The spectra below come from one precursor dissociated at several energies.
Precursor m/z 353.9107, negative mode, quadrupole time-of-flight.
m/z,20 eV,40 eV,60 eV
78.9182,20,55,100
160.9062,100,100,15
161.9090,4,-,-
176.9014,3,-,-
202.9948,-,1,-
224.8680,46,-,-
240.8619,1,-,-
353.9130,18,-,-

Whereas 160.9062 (C4H2BrS-) is the most intense fragment under gentle conditions, 78.9182 (Br-) prevails under harsh ones.
1. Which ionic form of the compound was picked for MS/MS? [M-H]-
2. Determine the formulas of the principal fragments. 224.8680 C4H2BrO2S2-; 160.9062 C4H2BrS-; 78.9182 Br-
3. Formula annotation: C9H10BrNO5S2
4. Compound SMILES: O=C(O)C1COCCN1S(=O)(=O)c1sccc1Br
